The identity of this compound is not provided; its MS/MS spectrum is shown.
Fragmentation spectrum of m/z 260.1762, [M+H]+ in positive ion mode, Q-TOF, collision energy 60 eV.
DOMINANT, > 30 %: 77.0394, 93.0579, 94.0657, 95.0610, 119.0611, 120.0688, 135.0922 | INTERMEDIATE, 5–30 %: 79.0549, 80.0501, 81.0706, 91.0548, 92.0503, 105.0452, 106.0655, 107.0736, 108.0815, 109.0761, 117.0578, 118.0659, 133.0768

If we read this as [M+H]+, the neutral should be 260.1762 - 1.0073 = 259.1689 Da.
Neutral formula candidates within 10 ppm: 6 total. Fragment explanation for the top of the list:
C15H21N3O +1.8 ppm, 100%
C12H22FN3O2 -2.6 ppm, 42%
C13H26NO2P -4.6 ppm, 35%
C8H18FN9 +7.7 ppm, 85%
Preferred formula C15H21N3O -- +1.8 ppm, RDBE 7, strongest fragment support.
So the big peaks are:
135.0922 C8H11N2+, loss of C7H11NO
120.0688 C7H8N2+, loss of C8H14NO
119.0611 C7H7N2+, loss of C8H15NO
95.0610 C5H7N2+, loss of C10H15NO
94.0657 C6H8N+, loss of C9H14N2O
93.0579 C6H7N+, loss of C9H15N2O
77.0394 C6H5+, loss of C9H17N3O
Verdict: n1(C)ncc2c1CCCC2NC(=O)C1CC=CCC1 (formula C15H21N3O).
